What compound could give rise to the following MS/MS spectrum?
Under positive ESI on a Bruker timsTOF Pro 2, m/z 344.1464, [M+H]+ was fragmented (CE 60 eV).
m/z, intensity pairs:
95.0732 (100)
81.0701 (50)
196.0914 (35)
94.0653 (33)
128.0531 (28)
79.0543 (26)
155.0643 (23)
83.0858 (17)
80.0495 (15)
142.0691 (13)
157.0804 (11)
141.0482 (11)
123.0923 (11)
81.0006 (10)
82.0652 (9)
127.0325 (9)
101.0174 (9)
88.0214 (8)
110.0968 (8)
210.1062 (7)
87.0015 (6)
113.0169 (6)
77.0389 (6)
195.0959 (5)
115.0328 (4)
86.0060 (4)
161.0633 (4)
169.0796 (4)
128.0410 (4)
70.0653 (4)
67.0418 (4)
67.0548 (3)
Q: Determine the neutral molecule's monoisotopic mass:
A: 343.1388
Q: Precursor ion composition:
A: C15H26N3O2S2+
Q: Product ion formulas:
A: 196.0914 C9H14N3S+; 128.0531 C6H10NS+; 95.0732 C6H9N+; 94.0653 C6H8N+; 81.0701 C6H9+
Q: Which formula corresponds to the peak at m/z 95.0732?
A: C6H9N+
Q: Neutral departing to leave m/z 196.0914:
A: C6H12O2S
Q: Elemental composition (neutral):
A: C15H25N3O2S2
Q: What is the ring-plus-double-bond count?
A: 5
Q: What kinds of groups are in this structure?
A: sulfone; piperidine
Q: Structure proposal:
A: CS(=O)(=O)CC1CCN(c2nc(C3CCCCC3)ns2)CC1
Q: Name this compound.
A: 1-(3-cyclohexyl-1,2,4-thiadiazol-5-yl)-4-(methanesulfonylmethyl)piperidine
